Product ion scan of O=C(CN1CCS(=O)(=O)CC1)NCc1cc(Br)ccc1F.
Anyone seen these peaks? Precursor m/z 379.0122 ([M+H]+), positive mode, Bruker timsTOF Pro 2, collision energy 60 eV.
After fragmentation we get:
- LOW ABUNDANCE (≤ 5 %): 150.032
- LESS ABUNDANT (5–30 %): 82.066 [C5H8N+], 83.074 [C5H9N+], 104.017 [C3H6NOS+], 108.037 [C7H5F+], 120.012 [C3H6NO2S+], 186.954
- ABUNDANT (> 30 %): 148.043 [C5H10NO2S+]
Ion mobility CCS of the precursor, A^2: 184.9
